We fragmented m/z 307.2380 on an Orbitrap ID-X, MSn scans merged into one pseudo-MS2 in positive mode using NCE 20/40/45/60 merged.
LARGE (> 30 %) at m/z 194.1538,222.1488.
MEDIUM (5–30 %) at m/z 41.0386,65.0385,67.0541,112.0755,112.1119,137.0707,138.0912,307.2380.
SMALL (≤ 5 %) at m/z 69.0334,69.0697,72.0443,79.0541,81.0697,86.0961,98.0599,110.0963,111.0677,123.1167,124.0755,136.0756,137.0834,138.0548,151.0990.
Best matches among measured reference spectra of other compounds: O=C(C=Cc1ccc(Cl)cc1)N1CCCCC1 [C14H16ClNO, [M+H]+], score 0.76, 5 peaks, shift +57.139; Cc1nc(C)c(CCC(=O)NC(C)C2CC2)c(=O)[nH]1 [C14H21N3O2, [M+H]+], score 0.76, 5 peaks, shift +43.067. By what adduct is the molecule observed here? [M+H]+. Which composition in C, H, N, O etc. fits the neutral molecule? C18H30N2O2. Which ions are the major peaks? 222.1488 C13H20NO2+, 194.1538 C12H20NO+, 138.0912 C8H12NO+, 112.0755 C6H10NO+, 67.0541 C5H7+. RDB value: 5. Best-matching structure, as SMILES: CC12CCC(C(=O)NCCN3CCCCC3)(CC1=O)C2(C)C.
